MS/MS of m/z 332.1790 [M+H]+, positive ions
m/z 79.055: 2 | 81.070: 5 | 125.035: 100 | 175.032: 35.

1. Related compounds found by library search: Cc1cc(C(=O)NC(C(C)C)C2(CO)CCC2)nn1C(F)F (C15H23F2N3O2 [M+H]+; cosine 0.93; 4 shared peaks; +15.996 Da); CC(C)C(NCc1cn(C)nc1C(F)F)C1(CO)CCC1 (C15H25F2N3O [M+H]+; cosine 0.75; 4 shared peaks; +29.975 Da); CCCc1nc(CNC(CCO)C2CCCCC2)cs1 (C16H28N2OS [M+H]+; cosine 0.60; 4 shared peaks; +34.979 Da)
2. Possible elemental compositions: C18H25N3OS (-0.3 ppm), C15H23F2N3O3 (+2.9 ppm), C12H28Cl2FN5 (+3.5 ppm), C10H24ClF2N7O (+5.5 ppm), C18H22FN3O2 (+6.4 ppm); 35 CHNOPSFCl formulas within 10 ppm
3. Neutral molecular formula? C15H23F2N3O3
4. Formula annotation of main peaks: 175.032 C6H5F2N2O2+, 125.035 C5H5N2O2+, 81.070 C6H9+
5. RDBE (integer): 5
6. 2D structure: C1CCCCC1C(C)(CO)NC(=O)c1cc(OC(F)F)n(C)n1
7. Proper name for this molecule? N-(2-cyclohexyl-1-hydroxypropan-2-yl)-5-(difluoromethoxy)-1-methyl-1H-pyrazole-3-carboxamide
8. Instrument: Bruker timsTOF Pro 2
9. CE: 60 eV
10. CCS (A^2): 178.7
